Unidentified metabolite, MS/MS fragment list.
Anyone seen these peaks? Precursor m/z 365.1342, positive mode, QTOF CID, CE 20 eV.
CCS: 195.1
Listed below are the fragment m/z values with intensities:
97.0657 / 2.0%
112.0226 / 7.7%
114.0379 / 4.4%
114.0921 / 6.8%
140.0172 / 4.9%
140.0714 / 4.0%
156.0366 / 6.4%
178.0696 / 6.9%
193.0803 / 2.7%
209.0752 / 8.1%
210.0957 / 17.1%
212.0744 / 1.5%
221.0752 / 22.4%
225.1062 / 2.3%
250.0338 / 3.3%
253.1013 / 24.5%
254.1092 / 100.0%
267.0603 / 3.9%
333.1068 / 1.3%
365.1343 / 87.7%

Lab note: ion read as [M+H]+, so M = 365.1342 - 1.0073 = 364.1269 Da.
Accurate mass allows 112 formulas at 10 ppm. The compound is C18H21FN2O3S (+3.4 ppm, 9 rings plus double bonds).
Diagnostic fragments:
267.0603 C12H12FN2O2S+, loss of C6H10O
250.0338 C12H9FNO2S+, loss of C6H13NO
114.0921 C6H12NO+, loss of C12H10FNO2S
Observed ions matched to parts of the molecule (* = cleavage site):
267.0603 *NC(=O)c1sc(COc2ccc(F)cc2)nc1C
250.0338 *C(=O)c1sc(COc2ccc(F)cc2)nc1C
114.0921 *NC(COC)C1CC1
Record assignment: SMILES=COCC(NC(=O)c1sc(COc2ccc(F)cc2)nc1C)C1CC1; formula=C18H21FN2O3S
